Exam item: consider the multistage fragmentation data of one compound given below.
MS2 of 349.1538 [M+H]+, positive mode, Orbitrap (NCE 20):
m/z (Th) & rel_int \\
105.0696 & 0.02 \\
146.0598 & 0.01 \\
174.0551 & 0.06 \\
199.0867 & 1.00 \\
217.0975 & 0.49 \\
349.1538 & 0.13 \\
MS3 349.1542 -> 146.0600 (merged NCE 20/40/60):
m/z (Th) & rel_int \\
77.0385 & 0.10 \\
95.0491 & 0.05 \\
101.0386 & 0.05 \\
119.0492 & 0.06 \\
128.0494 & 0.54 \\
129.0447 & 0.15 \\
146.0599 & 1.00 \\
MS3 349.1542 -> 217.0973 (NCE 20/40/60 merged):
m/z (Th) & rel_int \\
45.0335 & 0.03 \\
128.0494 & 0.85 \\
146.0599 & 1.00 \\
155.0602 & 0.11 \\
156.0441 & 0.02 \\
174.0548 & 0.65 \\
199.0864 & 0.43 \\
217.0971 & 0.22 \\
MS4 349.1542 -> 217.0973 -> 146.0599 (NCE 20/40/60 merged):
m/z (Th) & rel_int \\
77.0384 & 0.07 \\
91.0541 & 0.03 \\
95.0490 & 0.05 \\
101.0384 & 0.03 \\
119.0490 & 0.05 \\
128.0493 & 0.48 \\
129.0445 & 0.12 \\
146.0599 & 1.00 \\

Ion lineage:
C21H21N2O3+ -(C12H13NO2)-> C9H8NO+
C21H21N2O3+ -(C9H8O)-> C12H13N2O2+ -(C3H5NO)-> C9H8NO+
1. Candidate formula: C21H20N2O3
2. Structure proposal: Cc1ccc(CC(=O)OCCNC(=O)c2ccc3ccccc3n2)cc1
